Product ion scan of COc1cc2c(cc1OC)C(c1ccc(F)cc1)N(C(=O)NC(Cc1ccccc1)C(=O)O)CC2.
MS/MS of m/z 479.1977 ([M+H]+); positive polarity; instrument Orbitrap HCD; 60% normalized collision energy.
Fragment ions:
+ 0-5% at m/z 239.0868.
++ 5-30% at m/z 123.0241	133.0449	150.0677	165.0912	187.0630	225.0713	241.0661	256.0894	271.1130.
+++ 30-100% at m/z 109.0449	240.0945.
